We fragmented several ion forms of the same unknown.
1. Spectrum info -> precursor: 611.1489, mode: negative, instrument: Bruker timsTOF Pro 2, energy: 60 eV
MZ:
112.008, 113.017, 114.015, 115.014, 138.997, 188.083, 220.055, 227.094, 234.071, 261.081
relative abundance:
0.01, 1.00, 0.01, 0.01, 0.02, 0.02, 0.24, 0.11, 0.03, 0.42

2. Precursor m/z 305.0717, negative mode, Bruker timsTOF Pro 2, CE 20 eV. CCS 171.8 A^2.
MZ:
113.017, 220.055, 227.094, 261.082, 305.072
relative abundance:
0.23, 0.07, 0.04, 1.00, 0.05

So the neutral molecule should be 306.0781 from 611.1489 as [2M-H]-, 306.0790 from 305.0717 as [M-H]-.
What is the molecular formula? C13H14N4O3S
What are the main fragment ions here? from the [2M-H]- precursor, 261.081 C12H13N4OS-; 113.017 C4H5N2S-
Compound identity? 2-[({4H,5H,6H,7H-pyrazolo[1,5-a]pyridin-3-yl}formamido)methyl]-1,3-thiazole-4-carboxylic acid
Structure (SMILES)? O=C(O)c1csc(CNC(=O)c2cnn3c2CCCC3)n1
